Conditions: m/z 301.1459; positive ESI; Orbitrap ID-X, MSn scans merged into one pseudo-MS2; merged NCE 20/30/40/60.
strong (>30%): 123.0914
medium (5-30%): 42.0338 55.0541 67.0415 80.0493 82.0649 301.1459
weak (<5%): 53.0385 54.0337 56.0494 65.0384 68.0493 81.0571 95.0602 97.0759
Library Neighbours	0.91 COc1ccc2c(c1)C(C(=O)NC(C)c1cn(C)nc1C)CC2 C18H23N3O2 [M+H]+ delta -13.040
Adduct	[M+H]+
Formula	C16H17FN4O
Fragments	123.0914 C7H11N2+; 97.0759 C5H9N2+; 80.0493 C5H6N+
Groups	benzene ring, pyrazole, aryl fluoride
Smiles	Cc1cc(C)n(C(C)c2nc(-c3ccc(F)c(C)c3)no2)n1
